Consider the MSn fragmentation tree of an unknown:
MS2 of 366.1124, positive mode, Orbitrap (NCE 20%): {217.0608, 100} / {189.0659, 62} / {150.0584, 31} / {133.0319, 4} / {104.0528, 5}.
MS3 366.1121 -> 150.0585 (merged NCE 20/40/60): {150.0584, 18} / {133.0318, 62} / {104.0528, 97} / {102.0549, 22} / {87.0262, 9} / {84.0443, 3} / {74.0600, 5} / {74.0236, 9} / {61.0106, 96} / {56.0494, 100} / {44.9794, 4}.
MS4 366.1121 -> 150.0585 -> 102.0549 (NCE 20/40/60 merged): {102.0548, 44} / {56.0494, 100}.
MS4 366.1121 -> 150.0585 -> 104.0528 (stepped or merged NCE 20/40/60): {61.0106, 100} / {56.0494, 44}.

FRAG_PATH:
C16H20N3O5S+ -(C11H8N2O3)-> C5H12NO2S+ -(CH4S)-> C4H8NO2+
C16H20N3O5S+ -(C11H8N2O3)-> C5H12NO2S+ -(CH2O2)-> C4H10NS+
Adduct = [M+H]+
Formula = C16H19N3O5S
Smiles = CSCCC(NC(=O)C(C)n1c(=O)[nH]c2ccccc2c1=O)C(=O)O
Name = EiM07-17664
